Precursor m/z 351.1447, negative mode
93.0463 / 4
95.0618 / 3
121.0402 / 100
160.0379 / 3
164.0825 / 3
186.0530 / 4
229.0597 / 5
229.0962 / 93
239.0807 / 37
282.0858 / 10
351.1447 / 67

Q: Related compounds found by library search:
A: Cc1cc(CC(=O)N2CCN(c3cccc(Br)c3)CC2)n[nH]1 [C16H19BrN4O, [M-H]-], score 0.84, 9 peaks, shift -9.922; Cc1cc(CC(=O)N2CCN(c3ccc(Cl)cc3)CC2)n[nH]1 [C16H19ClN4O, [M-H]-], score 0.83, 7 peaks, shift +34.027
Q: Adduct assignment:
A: [M-H]-
Q: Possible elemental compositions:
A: C17H19F3N4O (+2.5 ppm), C12H26ClN6O2P (-6.7 ppm), C19H22F2O4 (+9.5 ppm); 58 CHNOPSFCl formulas within 10 ppm
Q: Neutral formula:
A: C17H19F3N4O
Q: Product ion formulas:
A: 239.0807 C12H10F3N2-, 229.0962 C11H12F3N2-, 229.0597 C10H8F3N2O-, 186.0530 C9H7F3N-, 164.0825 C8H10N3O-, 121.0402 C6H5N2O-, 93.0463 C5H5N2-
Q: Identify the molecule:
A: 2-(5-methyl-1H-pyrazol-3-yl)-1-{4-[4-(trifluoromethyl)phenyl]piperazin-1-yl}ethan-1-one
Q: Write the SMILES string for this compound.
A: C1CN(c2ccc(C(F)(F)F)cc2)CCN1C(=O)Cc1cc(C)[nH]n1
Q: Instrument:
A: Bruker timsTOF Pro 2
Q: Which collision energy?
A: 20 eV
Q: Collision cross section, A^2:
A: 181.1
